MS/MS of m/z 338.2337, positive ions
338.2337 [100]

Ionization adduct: [M+H]+
Enter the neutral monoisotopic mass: 337.2266
Formulas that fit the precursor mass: C16H32FNO5 (-0.1 ppm), C20H27N5 (-0.7 ppm), C17H36FNS2 (-2.7 ppm), C17H33F2NOS (+3.9 ppm), C17H28FN5O (-4.0 ppm); 7 CHNOPSFCl formulas within 5 ppm
Top-ranked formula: C20H27N5
Substance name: N-butyl-2-(4-tert-butylphenyl)-5-methyl-[1,2,4]triazolo[1,5-a]pyrimidin-7-amine
Report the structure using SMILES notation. CCCCNc1cc(C)nc2nc(-c3ccc(C(C)(C)C)cc3)nn12
Instrument: Orbitrap ID-X
Energy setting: 20% (normalized)
